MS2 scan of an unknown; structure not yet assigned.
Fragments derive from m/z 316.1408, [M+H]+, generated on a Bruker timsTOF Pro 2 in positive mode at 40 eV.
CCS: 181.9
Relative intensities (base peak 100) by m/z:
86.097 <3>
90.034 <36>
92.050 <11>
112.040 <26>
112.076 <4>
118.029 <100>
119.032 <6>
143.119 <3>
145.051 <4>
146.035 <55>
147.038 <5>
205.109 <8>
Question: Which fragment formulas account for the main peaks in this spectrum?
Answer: 146.035 C7H4N3O+; 112.040 C5H6NO2+; 90.034 C6H4N+
Question: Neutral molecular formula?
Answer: C15H17N5O3
Question: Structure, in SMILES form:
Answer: O=C1C(N(CCC)C(=O)c2ccc3[nH]nnc3c2)CC(=O)N1C
Question: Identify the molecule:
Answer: N-(1-methyl-2,5-dioxopyrrolidin-3-yl)-N-propyl-1H-1,2,3-benzotriazole-5-carboxamide
